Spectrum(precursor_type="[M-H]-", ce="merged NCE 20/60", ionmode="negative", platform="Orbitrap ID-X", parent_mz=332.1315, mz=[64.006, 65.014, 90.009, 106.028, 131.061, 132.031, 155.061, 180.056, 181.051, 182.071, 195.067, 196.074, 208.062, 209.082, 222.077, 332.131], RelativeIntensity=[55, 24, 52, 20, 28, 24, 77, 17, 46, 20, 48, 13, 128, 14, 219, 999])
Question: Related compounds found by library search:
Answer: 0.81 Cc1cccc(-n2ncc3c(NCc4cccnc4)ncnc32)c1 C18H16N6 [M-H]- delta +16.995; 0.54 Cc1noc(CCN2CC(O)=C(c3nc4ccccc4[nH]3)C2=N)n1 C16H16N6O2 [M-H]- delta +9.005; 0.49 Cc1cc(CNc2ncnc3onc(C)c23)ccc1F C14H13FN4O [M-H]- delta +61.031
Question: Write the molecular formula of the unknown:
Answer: C19H16FN5
Question: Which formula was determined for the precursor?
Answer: C19H15FN5-
Question: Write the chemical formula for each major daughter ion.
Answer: 222.077 C12H8N5-, 208.062 C11H6N5-, 195.067 C11H7N4-
Question: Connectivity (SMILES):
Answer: Cc1ccccc1-n1ncc2c(NCc3ccc(F)cc3)ncnc21
